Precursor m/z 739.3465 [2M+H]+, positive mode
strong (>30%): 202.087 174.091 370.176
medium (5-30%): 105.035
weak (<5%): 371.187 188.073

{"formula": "C20H23N3O4", "smiles": "O=C(C1CCCN1C(=O)c1ccccc1)N1CCC(c2cc(O)no2)CC1", "instrument": "Bruker timsTOF Pro 2", "collision_energy": "20/40/60 eV combined", "ccs": "258.3"}
